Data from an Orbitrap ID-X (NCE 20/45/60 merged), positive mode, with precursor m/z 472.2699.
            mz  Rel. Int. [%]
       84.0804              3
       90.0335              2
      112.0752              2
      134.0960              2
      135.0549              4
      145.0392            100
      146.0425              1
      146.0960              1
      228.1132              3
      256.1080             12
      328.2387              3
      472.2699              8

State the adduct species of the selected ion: [M+H]+. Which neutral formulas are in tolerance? C28H33N5O2 (-1.7 ppm), C23H41F4NS2 (+2.1 ppm), C22H38ClF4N3O (-2.8 ppm); 51 CHNOPSFCl formulas within 5 ppm. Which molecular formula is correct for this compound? C28H33N5O2. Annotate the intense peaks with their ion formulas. 256.1080 C14H14N3O2+, 145.0392 C8H5N2O+, 135.0549 C7H7N2O+. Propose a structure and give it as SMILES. CC1Cc2ccccc2N1C1CCN(C(=O)C2CCCN(C(=O)c3ccc4[nH]ncc4c3)C2)CC1.
